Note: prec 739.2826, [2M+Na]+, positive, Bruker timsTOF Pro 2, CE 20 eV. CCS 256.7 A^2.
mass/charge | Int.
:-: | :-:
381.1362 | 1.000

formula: C18H22N4O2S
